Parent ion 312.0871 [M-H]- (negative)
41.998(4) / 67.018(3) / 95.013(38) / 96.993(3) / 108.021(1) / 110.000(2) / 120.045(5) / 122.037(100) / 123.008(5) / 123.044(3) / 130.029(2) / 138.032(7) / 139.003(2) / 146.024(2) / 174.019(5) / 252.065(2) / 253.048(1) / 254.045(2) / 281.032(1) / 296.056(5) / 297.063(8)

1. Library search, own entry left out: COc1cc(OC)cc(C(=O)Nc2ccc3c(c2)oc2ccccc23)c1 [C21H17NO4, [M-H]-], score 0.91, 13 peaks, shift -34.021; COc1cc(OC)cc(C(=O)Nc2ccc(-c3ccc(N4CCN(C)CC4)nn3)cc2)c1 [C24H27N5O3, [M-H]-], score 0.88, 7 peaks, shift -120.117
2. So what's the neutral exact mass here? 313.0950
3. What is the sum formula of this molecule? C17H15NO5
4. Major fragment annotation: 297.063 C16H11NO5-, 296.056 C16H10NO5-, 174.019 C9H4NO3-, 122.037 C7H6O2-, 120.045 C7H6NO-, 41.998 CNO-
5. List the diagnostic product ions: 41.998 = cyanate
6. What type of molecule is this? Organoheterocyclic compounds / Isocoumarans
7. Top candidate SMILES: COc1cc(OC)cc(C(=O)Nc2ccc3c(c2)COC3=O)c1
8. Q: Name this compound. 3,5-dimethoxy-N-(1-oxo-1,3-dihydro-2-benzofuran-5-yl)benzamide
9. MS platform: Orbitrap ID-X
10. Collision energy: NCE 60%
